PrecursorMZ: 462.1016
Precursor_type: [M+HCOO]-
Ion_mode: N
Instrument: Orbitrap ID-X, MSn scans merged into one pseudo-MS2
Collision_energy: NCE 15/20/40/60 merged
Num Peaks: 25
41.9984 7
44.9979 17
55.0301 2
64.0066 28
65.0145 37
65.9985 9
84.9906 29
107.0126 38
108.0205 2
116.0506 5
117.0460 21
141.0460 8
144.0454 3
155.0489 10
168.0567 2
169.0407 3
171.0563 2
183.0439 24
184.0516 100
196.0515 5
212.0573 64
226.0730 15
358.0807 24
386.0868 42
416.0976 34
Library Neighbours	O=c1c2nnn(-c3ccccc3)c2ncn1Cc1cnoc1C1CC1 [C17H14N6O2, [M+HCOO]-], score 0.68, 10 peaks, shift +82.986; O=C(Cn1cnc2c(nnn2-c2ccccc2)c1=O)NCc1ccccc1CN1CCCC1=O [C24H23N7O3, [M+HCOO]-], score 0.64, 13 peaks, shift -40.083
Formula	C19H14F3N5O3
Fragments	416.0976 C19H13F3N5O3-, 212.0573 C10H6N5O-, 84.9906 CF3O-
Neutral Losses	CH2O2 (formic acid from the adduct) to 416.0976
Diagnostic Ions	41.9984 = cyanate
Smiles	O=c1c2nnn(-c3ccccc3)c2ncn1CC(O)c1ccc(OC(F)(F)F)cc1
